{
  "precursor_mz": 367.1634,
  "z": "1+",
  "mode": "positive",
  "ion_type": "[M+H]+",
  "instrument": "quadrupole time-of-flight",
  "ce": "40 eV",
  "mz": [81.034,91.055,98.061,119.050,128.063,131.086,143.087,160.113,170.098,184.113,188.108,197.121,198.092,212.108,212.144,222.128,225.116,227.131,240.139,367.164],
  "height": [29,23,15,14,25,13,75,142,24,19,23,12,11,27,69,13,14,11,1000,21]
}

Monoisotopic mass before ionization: 366.1555
Formulas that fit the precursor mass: C11H23ClF4N6O (+0.9 ppm), C16H22F4N2O3 (-1.5 ppm), C19H21F3N2O2 (+1.7 ppm), C21H22N2O4 (-5.0 ppm); 83 CHNOPSFCl formulas within 10 ppm
Based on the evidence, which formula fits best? C19H21F3N2O2
Proposed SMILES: CC(C)c1oc(C2CCCN2C(=O)CC(F)(F)F)nc1-c1ccccc1
